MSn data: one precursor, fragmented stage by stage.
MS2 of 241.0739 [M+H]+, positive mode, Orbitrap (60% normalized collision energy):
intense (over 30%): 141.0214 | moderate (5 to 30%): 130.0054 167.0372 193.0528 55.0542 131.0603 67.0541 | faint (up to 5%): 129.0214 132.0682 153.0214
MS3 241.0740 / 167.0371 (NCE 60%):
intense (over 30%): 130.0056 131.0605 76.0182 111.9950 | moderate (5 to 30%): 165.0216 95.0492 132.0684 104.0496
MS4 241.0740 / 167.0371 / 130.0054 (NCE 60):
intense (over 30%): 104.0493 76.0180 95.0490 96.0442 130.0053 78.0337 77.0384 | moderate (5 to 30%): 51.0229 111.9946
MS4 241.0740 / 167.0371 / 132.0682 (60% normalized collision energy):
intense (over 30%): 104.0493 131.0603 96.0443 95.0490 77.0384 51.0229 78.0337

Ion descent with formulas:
C11H14ClN2O2+, minus C3H6O2 gives C8H8ClN2+, minus Cl gives C8H8N2+
What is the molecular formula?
C11H13ClN2O2
Report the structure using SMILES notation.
O=C(O)C1CCN(c2ccc(Cl)cn2)CC1
Identify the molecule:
1-(5-chloropyridin-2-yl)piperidine-4-carboxylic acid
